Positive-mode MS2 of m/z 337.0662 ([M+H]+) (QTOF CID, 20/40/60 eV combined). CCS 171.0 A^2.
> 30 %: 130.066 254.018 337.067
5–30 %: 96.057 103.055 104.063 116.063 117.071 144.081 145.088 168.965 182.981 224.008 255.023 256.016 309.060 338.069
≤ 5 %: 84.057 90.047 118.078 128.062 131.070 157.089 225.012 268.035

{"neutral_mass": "336.0586", "precursor_ion": "C14H18BrN4O+", "fragments": "254.018 C11H13BrNO+, 224.008 C10H11BrN+, 130.066 C9H8N+", "formula": "C14H17BrN4O", "rdbe": "8", "groups": "tertiary amine; benzene ring; morpholine; aryl bromide", "smiles": "Cn1nncc1CN1CCOC(c2ccccc2Br)C1"}
